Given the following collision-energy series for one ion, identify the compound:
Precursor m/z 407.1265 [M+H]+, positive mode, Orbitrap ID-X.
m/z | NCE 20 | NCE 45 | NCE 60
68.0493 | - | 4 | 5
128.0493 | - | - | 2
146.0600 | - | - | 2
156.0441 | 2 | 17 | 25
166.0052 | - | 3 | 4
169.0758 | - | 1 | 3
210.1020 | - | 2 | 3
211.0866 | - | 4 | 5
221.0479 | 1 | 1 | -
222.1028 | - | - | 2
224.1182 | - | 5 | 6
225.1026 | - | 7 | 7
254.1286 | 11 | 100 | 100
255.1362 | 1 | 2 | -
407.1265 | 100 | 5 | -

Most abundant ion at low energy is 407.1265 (C22H20ClN4O2+); at high energy it is 254.1286 (C15H16N3O+).
Q: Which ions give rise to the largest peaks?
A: 254.1286 C15H16N3O+; 156.0441 C10H6NO+
Q: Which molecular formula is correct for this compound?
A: C22H19ClN4O2
Q: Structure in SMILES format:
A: CN(C(=O)c1ccc2ncccc2c1)C1CN(Cc2noc3ccc(Cl)cc23)C1
